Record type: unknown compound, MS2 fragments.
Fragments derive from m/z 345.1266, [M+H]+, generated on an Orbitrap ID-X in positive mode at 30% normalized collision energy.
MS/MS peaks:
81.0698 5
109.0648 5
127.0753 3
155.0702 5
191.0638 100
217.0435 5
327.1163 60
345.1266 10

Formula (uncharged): C18H20N2O3S. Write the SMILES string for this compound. Cc1ccc(-c2csc(NC(=O)C3CCCCC3C(=O)O)n2)cc1.
